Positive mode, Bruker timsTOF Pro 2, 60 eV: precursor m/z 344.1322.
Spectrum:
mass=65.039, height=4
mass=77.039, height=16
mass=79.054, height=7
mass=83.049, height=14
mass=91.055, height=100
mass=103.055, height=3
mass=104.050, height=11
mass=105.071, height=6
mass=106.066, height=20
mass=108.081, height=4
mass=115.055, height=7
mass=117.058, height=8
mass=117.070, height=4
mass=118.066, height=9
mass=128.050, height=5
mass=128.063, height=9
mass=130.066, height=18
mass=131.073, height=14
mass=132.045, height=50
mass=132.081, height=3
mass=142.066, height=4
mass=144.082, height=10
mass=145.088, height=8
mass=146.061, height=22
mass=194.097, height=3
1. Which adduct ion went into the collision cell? [M+H]+
2. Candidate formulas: C19H21NO3S (+2.1 ppm), C10H22ClN5O6 (-2.7 ppm), C20H14FN5 (+4.7 ppm), C17H18FN5S (-5.2 ppm), C10H20F2N5O4P (+8.2 ppm); 63 CHNOPSFCl formulas within 10 ppm
3. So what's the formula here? C19H21NO3S
4. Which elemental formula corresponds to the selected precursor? C19H22NO3S+
5. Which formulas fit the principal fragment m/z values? 146.061 C9H8NO+, 132.045 C8H6NO+, 131.073 C9H9N+, 130.066 C9H8N+, 106.066 C7H8N+, 91.055 C7H7+, 83.049 C5H7O+, 77.039 C6H5+
6. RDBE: 10
7. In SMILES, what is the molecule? CC1CC1C(=O)Nc1cccc(CS(=O)(=O)Cc2ccccc2)c1
8. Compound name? 2-methyl-N-[3-(phenylmethanesulfonylmethyl)phenyl]cyclopropane-1-carboxamide
